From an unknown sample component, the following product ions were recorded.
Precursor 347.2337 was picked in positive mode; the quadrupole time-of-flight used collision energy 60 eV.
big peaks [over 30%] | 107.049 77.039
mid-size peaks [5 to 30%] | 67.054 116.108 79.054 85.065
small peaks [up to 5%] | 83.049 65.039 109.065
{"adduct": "[M+H]+", "neutral_mass": "346.2256", "fragments": "107.049 C7H7O+, 77.039 C6H5+, 67.054 C5H7+", "diagnostic_ions": "77.039 = phenyl", "formula": "C20H30N2O3", "rdbe": "7", "name": "1-{[3-(cyclohexyloxy)phenyl]methyl}-3-methyl-3-(oxan-4-yl)urea", "smiles": "CN(C(=O)NCc1cccc(OC2CCCCC2)c1)C1CCOCC1"}
